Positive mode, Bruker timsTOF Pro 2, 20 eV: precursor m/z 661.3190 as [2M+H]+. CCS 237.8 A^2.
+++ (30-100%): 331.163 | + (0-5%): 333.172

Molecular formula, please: C16H21F3N2O2
For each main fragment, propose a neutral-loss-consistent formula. 331.163 C16H22F3N2O2+
